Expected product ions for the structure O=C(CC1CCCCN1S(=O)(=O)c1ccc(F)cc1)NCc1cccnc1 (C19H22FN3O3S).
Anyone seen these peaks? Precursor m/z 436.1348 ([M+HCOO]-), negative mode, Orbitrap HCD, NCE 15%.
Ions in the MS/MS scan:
44.998|100; 390.128|99; 158.991|8
